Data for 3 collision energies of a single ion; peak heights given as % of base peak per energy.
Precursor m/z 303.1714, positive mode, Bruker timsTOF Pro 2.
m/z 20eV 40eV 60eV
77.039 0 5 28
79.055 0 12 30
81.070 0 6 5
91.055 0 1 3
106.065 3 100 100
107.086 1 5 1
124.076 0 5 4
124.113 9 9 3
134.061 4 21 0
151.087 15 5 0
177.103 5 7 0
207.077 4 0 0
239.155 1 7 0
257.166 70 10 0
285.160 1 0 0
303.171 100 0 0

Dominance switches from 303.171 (C17H23N2O3+) to 106.065 (C7H8N+) across the collision energy range.
adduct	[M+H]+
formula	C17H22N2O3
smiles	CCc1ccnc(C(=O)N2C(C(=O)O)CC3CCCCC32)c1
name	1-(4-ethylpyridine-2-carbonyl)-octahydro-1H-indole-2-carboxylic acid
